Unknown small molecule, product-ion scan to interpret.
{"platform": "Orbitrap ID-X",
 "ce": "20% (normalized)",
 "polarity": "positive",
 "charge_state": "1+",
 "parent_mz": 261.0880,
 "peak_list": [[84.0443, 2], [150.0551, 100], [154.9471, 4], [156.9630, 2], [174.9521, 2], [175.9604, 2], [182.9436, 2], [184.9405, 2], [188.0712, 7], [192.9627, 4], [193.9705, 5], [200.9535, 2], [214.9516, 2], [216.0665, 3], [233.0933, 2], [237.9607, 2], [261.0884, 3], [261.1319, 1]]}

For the [M+H]+ case the neutral comes to 261.0880 - 1.0073 = 260.0807 Da.
A 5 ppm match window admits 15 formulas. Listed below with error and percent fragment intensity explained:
C8H15F3N2O2S +0.3 ppm, 5%
C10H13FN2O5 -0.5 ppm, 73%
C13H12N2O4 +3.9 ppm, 81%
Formula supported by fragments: C13H12N2O4, +3.9 ppm, RDBE 9.
Identify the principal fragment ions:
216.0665 C12H10NO3+, loss of formamide (or NH3 + CO) (CH3NO)
188.0712 C11H10NO2+, loss of C2H3NO2
150.0551 C8H8NO2+, loss of C5H5NO2
Matched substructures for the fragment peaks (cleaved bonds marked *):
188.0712 *CCC(*)N1Cc2cc(O)ccc2C1=O
150.0551 *N1Cc2cc(O)ccc2C1=O
Formula C13H12N2O4 - structure O=C1CCC(N2Cc3cc(O)ccc3C2=O)C(=O)N1.
